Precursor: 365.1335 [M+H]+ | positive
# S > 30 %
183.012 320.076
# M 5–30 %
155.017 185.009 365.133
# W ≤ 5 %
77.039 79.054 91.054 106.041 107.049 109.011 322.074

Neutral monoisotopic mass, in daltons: 364.1257. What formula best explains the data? C18H21FN2O3S. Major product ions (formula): 320.076 C16H15FNO3S+; 183.012 C8H7O3S+; 155.017 C7H7O2S+. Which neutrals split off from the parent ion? C2H7N (dimethylamine or ethylamine) to 320.076. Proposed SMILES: CN(C)C(CNC(=O)c1cccc(S(C)(=O)=O)c1)c1cccc(F)c1. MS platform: Bruker timsTOF Pro 2. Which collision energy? stepped 20/40/60 eV. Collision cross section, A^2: 192.7.
